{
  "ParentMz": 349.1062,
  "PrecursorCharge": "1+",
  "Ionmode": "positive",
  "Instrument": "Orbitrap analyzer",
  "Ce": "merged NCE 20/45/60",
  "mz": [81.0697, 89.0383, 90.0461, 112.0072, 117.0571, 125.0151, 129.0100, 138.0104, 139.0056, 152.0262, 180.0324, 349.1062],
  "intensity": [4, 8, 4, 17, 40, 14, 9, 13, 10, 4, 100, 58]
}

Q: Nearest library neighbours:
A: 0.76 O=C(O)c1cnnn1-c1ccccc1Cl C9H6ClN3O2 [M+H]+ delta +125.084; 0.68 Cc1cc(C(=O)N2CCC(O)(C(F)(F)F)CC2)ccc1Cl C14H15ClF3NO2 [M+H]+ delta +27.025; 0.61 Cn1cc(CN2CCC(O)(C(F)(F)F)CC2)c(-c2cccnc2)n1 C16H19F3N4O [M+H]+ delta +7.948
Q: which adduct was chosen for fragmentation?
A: [M+H]+
Q: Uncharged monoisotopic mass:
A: 348.0989
Q: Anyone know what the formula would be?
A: C16H17ClN4O3
Q: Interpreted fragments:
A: 180.0324 C8H7ClN3+; 125.0151 C7H6Cl+; 112.0072 C6H5Cl+; 90.0461 C7H6+; 89.0383 C7H5+; 81.0697 C6H9+
Q: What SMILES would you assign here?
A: O=C(NC1CCC(C(=O)O)CC1)c1cnnn1-c1ccccc1Cl
